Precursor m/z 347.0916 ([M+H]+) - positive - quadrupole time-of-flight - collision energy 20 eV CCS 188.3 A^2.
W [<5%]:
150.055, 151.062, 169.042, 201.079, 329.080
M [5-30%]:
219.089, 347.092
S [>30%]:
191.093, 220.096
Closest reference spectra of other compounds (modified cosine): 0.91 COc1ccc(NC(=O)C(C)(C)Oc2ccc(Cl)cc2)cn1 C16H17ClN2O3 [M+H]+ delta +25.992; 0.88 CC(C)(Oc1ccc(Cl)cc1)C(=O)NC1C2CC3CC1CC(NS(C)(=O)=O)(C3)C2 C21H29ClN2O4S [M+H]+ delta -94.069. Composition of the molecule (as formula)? C16H15ClN4O3. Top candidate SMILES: CC(C)(Oc1ccc(Cl)cc1)C(=O)Nc1nnc(-c2ccoc2)[nH]1.
